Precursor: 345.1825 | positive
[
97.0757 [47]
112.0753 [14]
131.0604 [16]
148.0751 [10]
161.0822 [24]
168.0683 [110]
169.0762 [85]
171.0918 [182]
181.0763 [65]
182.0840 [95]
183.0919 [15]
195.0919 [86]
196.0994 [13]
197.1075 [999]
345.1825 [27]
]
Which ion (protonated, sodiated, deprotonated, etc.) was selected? [M+H]+. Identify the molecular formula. C20H20N6. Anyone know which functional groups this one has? pyridine, piperidine, imidazole. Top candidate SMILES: Cn1c(N2CCC(c3ccc4cccnc4n3)CC2)nc2cccnc21. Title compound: 2-(1-{3-methyl-3H-imidazo[4,5-b]pyridin-2-yl}piperidin-4-yl)-1,8-naphthyridine. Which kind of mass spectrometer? Orbitrap ID-X. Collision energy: NCE 60.
